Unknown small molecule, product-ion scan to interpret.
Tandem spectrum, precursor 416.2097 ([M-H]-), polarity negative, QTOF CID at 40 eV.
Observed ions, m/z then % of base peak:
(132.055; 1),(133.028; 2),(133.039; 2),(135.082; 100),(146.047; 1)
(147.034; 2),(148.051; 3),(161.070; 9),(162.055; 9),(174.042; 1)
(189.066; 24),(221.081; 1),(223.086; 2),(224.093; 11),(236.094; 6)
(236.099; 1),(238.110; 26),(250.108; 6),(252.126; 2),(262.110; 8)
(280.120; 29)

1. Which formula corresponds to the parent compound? C24H27N5O2
2. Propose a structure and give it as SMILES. Cc1ccc(C)c(OCC(O)Cn2cnc3c(NCc4ccccc4)ncnc32)c1C
